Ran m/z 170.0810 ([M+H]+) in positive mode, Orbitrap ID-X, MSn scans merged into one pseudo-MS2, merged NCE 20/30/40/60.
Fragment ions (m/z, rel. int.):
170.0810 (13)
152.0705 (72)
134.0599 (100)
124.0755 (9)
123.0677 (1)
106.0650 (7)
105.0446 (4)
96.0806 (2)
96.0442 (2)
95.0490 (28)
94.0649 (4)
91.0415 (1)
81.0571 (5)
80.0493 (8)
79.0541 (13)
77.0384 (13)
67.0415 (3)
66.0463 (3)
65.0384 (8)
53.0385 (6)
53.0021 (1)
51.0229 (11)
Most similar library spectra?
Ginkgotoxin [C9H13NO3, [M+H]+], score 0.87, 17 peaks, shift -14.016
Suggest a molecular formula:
C8H11NO3
Any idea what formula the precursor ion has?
C8H12NO3+
For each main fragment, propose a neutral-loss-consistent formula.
152.0705 C8H10NO2+, 134.0599 C8H8NO+, 124.0755 C7H10NO+, 106.0650 C7H8N+, 80.0493 C5H6N+
Which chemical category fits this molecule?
Pyridines and derivatives / Pyridoxines
Metabolite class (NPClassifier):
Alkaloids; Nicotinic acid alkaloids
Q: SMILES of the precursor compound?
Cc1ncc(CO)c(CO)c1O
Name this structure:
pyridoxine
Found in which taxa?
Homo sapiens, Escherichia coli
